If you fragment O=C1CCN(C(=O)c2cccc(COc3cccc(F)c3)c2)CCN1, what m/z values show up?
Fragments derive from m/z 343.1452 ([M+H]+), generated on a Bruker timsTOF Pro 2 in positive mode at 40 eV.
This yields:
89.0387   2 / 90.0463   21 / 91.0554   9 / 97.0755   5 / 118.0413   100
152.0624   4 / 153.0689   3 / 161.0833   3 / 173.0781   7 / 181.0644   3
183.0576   4 / 201.0723   9 / 229.0654   74 / 272.1047   2
CCS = 174.0
